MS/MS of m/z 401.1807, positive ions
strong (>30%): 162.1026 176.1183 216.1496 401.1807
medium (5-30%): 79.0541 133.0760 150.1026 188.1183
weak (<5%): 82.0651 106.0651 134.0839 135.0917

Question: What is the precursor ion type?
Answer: [M+H]+
Question: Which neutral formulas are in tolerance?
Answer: C21H25FN4OS (+0.3 ppm), C13H26F6N4OS (+0.7 ppm), C18H26F2N4O2S (-2.6 ppm), C18H31F3O2S2 (+4.2 ppm); 58 CHNOPSFCl formulas within 5 ppm
Question: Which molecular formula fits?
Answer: C21H25FN4OS
Question: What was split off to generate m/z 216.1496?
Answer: C8H8FNOS
Question: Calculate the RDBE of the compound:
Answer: 11
Question: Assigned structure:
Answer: O=C(CSc1ccc(F)cc1)NC1CCN(c2cc3c(nn2)CCCC3)CC1
Question: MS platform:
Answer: Orbitrap ID-X, MSn scans merged into one pseudo-MS2
Question: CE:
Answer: NCE 20/40/60 merged
